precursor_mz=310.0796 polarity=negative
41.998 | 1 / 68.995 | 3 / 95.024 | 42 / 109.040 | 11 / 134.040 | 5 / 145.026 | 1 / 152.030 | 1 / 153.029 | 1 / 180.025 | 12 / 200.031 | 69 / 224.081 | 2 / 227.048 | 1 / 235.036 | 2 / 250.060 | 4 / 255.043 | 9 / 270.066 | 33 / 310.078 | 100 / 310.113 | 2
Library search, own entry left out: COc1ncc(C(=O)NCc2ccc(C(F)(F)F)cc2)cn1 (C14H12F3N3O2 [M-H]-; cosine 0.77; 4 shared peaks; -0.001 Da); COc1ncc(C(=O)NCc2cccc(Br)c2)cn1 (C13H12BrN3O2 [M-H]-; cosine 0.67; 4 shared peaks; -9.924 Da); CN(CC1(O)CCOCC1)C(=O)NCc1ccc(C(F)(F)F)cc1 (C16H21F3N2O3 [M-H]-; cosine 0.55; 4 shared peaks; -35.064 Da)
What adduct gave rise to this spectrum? [M-H]-
Neutral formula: C14H12F3N3O2
Which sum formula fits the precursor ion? C14H11F3N3O2-
Q: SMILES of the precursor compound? COc1ncc(C(=O)NCc2ccccc2C(F)(F)F)cn1
Proper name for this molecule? 2-METHOXY-N-{[2-(TRIFLUOROMETHYL)PHENYL]METHYL}PYRIMIDINE-5-CARBOXAMIDE
MS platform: Orbitrap ID-X
CE: 20% (normalized)
